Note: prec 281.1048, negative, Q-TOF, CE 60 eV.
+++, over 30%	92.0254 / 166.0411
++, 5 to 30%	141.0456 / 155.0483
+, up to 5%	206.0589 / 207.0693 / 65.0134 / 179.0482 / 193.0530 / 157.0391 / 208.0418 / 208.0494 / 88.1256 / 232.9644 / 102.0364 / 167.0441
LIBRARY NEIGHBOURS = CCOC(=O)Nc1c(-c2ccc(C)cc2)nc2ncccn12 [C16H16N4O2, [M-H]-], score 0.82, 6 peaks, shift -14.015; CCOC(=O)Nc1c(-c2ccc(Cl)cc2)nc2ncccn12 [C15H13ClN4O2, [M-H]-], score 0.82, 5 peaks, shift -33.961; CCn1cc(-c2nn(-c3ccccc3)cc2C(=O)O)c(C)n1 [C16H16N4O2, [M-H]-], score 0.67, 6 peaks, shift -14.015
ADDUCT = [M-H]-
NEUTRAL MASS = 282.1117
FORMULA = C15H14N4O2
FRAGMENTS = 207.0693 C12H7N4-
GROUPS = carbamate; benzene ring; imidazole; pyrimidine
SMILES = CCOC(=O)Nc1c(-c2ccccc2)nc2ncccn12
